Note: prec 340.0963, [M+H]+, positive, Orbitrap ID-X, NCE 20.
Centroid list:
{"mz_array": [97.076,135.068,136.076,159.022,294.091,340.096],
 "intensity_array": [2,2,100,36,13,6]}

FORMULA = C14H17N3O5S
DIAGNOSTIC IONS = 136.076 = tyrosine immonium
SMILES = Cc1c(S(=O)(=O)NC(Cc2ccc(O)cc2)C(=O)O)cnn1C
